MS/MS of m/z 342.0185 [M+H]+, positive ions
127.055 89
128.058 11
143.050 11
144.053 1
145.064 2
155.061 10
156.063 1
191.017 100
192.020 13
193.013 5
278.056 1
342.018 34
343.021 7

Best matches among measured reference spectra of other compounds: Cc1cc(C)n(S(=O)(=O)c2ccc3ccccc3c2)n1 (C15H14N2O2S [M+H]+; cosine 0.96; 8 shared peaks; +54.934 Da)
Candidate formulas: C11H3F4N7S (+1.6 ppm), C13H9F2N3O2S2 (+2.3 ppm), C9H15ClF3NO3S2 (-6.4 ppm), C9H13Cl2F4N3S (-9.1 ppm); 106 CHNOPSFCl formulas within 10 ppm
Q: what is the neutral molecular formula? C13H9F2N3O2S2
Note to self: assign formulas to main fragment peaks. 191.017 C10H7O2S+; 127.055 C10H7+
Proposed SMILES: O=S(=O)(Nc1nnc(C(F)F)s1)c1cccc2ccccc12
MS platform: Bruker timsTOF Pro 2
Energy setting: 20 eV
CCS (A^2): 169.4
